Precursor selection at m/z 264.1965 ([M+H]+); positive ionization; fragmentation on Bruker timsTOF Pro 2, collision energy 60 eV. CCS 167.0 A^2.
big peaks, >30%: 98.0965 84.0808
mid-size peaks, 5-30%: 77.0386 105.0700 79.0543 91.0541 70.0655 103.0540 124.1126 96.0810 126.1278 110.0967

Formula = C16H25NO2
Groups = alcohol, tertiary amine, benzene ring, piperidine
Smiles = Cc1ccc(OCC(O)CN2CCCCC2)cc1C
